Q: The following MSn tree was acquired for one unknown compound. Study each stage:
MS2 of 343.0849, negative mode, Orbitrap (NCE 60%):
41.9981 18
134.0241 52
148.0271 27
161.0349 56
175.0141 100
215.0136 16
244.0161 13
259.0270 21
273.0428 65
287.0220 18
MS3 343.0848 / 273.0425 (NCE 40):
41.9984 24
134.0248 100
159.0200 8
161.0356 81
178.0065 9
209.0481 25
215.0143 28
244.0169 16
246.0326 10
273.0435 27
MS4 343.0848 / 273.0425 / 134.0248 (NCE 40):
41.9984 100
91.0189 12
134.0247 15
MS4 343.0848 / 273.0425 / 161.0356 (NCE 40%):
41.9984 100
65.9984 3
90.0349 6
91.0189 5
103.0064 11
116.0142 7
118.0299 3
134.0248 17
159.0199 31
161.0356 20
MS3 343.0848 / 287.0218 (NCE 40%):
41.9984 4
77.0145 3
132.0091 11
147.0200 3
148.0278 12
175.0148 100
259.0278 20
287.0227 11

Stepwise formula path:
C18H16ClN2O3-, minus C4H6O gives C14H10ClN2O2-, minus C7H6ClN gives C7H4NO2-
C18H16ClN2O3-, minus C4H6O gives C14H10ClN2O2-, minus C6H5Cl gives C8H5N2O2-
C18H16ClN2O3-, minus C4H8 gives C14H8ClN2O3-
Question: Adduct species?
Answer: [M-H]-
Question: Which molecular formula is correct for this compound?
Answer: C18H17ClN2O3
Question: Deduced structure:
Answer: CC1(C)COc2cc(NC(=O)c3cccc(Cl)c3)ccc2NC1=O
